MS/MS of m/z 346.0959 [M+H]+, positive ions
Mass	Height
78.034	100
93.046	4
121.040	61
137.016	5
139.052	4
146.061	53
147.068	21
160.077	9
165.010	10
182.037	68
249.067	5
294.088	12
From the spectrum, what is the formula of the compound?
C17H16ClN3O3
Fragment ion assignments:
294.088 C16H12N3O3+; 182.037 C9H9ClNO+; 165.010 C9H6ClO+; 160.077 C10H10NO+; 146.061 C9H8NO+; 137.016 C8H6Cl+; 121.040 C6H5N2O+; 78.034 C5H4N+
Anyone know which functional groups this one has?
amide, methoxy, benzene ring, pyridine, aryl chloride
Proposed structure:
c1cc(C(=O)N2CCCc3c(Cl)ccc(OC)c32)ncc1C(N)=O
Instrument:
Bruker timsTOF Pro 2
CE:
60 eV
CCS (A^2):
180.0
